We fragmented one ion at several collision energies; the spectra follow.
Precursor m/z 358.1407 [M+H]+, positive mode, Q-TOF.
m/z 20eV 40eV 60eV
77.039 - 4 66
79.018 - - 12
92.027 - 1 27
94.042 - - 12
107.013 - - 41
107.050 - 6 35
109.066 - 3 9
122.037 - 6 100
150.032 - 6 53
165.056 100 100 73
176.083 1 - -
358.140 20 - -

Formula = C18H19N3O5
Smiles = COc1ccc(OC)c(C(=O)N2CC3CC2C3c2ocnc2C(N)=O)c1
